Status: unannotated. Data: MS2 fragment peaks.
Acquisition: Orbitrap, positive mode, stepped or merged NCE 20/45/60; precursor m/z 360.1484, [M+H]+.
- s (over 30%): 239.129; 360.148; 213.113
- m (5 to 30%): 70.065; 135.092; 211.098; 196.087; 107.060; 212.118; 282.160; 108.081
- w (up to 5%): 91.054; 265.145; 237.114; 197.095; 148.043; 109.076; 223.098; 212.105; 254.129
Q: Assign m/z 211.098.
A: C12H11N4+
Q: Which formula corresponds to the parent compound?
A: C17H21N5O2S
Q: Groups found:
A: aniline nitrogen, sulfonamide, pyridine, pyrimidine
Q: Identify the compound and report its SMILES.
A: CS(=O)(=O)NC1CC(Nc2nc(-c3cccnc3)nc3c2CCC3)C1
